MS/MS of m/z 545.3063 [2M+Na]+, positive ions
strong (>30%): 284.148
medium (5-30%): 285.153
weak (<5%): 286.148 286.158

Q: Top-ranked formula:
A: C13H19N5O
Q: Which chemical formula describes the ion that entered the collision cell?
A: C26H38N10NaO2+
Q: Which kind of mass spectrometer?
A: Bruker timsTOF Pro 2
Q: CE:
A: 20/40/60 eV combined
Q: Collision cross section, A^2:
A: 220.1
